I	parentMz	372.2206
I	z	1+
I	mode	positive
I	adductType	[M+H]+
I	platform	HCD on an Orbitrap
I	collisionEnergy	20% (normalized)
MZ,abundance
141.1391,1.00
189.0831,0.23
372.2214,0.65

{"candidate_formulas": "C20H26FN5O (+3.2 ppm), C15H32F2N3O3P (-4.3 ppm), C16H32ClF2N3O2 (-4.8 ppm); 21 CHNOPSFCl formulas within 5 ppm", "formula": "C20H26FN5O", "fragments": "189.0831 C11H10FN2+, 141.1391 C8H17N2+", "groups": "tertiary amine, urea, benzene ring, piperidine, pyrrolidine, pyrazole, aryl fluoride", "smiles": "Cc1nn(-c2ccc(F)cc2)cc1CNC(=O)NC1CCN2CCCCC12"}
